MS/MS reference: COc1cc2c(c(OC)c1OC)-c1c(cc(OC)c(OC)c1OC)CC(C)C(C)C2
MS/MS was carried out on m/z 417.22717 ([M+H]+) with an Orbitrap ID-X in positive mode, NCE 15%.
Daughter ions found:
STRONG [30-100%] at m/z 417.22711 [C24H33O6+].
MEDIUM [5-30%] at m/z 316.13025 [C18H20O5+], 347.14853 [C19H23O6+].
WEAK [0-5%] at m/z 402.20407 [C23H30O6+].
